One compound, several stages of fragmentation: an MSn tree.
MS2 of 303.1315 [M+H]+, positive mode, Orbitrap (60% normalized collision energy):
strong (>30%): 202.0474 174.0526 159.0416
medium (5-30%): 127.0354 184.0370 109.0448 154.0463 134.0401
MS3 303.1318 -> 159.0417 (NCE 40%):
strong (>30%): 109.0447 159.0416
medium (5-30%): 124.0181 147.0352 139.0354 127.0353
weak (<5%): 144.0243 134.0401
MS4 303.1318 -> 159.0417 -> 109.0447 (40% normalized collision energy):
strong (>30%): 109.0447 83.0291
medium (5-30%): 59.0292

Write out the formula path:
C14H18F3N2O2+ -(C6H12N2O2)-> C8H6F3+ -(CF2)-> C7H6F+
1. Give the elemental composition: C14H17F3N2O2
2. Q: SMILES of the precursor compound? c1cc(C(F)(F)F)cc(C(=O)NC2(C)CCOC2)c1NC
3. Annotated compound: 2-(methylamino)-N-(3-methyloxolan-3-yl)-5-(trifluoromethyl)benzamide
